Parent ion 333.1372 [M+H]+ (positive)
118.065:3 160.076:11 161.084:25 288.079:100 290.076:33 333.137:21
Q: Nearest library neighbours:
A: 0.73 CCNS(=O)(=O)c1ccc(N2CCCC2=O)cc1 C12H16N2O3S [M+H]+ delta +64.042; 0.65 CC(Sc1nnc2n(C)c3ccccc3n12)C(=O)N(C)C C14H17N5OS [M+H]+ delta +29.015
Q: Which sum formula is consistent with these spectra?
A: C18H21ClN2O2
Q: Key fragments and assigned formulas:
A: 288.079 C16H15ClNO2+, 160.076 C10H10NO+, 118.065 C8H8N+
Q: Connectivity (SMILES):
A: CN(C)Cc1ccc(CNC(=O)COc2ccccc2Cl)cc1
Q: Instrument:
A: Bruker timsTOF Pro 2
Q: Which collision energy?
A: 20 eV
Q: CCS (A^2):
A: 187.1
